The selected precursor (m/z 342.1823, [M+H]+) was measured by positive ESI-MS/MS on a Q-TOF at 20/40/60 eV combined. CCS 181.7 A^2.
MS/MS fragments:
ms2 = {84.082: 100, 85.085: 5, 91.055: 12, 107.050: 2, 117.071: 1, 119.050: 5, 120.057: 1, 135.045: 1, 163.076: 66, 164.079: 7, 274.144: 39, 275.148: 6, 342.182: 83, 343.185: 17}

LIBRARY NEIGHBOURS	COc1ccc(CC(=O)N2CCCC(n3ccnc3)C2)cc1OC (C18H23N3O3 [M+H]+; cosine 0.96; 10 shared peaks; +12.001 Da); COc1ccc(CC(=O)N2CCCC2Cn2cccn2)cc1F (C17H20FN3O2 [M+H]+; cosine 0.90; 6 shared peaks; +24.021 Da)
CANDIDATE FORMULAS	C19H23N3O3 (+3.2 ppm), C14H29F2N3S2 (-6.1 ppm), C16H27N3O3S (-6.7 ppm); 40 CHNOPSFCl formulas within 10 ppm
FORMULA	C19H23N3O3
SMILES	c1nccn1C1CCCN(C(=O)C(C)c2ccc3c(c2)OCCO3)C1
